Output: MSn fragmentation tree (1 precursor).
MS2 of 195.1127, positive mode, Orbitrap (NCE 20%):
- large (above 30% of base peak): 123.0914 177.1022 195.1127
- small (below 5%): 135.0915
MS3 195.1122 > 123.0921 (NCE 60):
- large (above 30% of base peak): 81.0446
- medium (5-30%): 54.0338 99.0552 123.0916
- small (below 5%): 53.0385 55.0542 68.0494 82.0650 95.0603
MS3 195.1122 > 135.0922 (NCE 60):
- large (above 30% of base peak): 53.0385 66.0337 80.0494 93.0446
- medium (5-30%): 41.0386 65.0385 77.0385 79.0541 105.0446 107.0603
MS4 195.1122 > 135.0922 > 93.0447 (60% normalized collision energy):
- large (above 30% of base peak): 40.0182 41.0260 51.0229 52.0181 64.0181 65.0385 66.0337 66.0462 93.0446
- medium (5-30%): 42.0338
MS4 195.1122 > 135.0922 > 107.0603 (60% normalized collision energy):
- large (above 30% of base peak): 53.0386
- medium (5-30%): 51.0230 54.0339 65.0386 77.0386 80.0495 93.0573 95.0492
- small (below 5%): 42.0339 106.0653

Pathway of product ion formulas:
C10H15N2O2+ -(C3H4O2)-> C7H11N2+
C10H15N2O2+ -(C2H4O2)-> C8H11N2+ -(C3H6)-> C5H5N2+
C10H15N2O2+ -(C2H4O2)-> C8H11N2+ -(C2H4)-> C6H7N2+
adduct	[M+H]+
formula	C10H14N2O2
smiles	O=C(O)CCn1ncc2c1CCCC2
